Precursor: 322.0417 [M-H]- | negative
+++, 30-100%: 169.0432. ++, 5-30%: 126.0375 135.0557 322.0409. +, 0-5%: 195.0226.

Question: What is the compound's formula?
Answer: C14H14ClN3O2S
Question: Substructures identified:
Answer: amide; urea; benzene ring; thiophene; aryl chloride
Question: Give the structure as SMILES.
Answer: Cc1sc(NC(=O)Nc2ccc(Cl)cc2)c(C(N)=O)c1C
Question: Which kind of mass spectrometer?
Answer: Orbitrap ID-X
Question: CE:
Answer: NCE 15%
